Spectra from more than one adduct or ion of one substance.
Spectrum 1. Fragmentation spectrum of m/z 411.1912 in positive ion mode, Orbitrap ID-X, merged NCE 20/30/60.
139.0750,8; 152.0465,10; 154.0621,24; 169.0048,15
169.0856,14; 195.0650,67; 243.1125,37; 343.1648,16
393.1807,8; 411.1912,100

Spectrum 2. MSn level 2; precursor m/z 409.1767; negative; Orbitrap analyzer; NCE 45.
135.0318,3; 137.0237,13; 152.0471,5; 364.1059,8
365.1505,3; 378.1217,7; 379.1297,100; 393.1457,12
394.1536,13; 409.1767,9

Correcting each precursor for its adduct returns 410.1839 from 411.1912 as [M+H]+; 410.1840 from 409.1767 as [M-H]-.
Question: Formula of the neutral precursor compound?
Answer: C23H26N2O5
Question: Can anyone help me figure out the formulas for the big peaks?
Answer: from the [M-H]- precursor, 394.1536 C22H22N2O5-; 393.1457 C22H21N2O5-; 379.1297 C21H19N2O5-; 378.1217 C21H18N2O5-; 364.1059 C20H16N2O5-
Question: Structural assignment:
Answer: COc1cc(C(=O)Nc2ccc3c(c2)N(C(=O)C2CC2)CCC3)cc(OC)c1OC
